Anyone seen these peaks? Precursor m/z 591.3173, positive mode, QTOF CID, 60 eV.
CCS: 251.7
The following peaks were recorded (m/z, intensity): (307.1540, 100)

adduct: [2M+Na]+
neutral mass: 284.1637
formula: C16H20N4O
